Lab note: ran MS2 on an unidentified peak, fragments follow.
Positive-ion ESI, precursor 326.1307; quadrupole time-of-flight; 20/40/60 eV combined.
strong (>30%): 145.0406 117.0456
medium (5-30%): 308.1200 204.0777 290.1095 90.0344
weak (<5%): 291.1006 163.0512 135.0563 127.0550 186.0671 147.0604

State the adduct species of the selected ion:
[M+H]+
Deduce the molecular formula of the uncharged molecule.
C18H16FN3O2
Deduced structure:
O=C(c1cccc2[nH]cnc12)N1CC(O)CC1c1ccc(F)cc1
